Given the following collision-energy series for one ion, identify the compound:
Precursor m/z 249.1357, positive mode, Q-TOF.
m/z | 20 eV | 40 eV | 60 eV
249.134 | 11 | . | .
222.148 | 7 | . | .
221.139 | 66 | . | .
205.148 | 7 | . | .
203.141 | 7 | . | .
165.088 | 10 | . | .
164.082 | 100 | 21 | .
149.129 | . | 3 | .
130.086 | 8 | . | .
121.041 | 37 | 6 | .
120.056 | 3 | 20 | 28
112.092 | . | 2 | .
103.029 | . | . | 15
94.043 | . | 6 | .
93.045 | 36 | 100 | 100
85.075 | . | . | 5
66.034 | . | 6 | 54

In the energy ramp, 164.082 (C8H10N3O+) starts as the base peak and 93.045 (C5H5N2+) ends as it.
- Anyone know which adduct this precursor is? [M+H]+
- Which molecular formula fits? C12H16N4O2
- Structure, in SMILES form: CCC1C(=O)NCCN1C(=O)c1cccc(N)n1
- State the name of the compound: 4-(6-aminopyridine-2-carbonyl)-3-ethylpiperazin-2-one
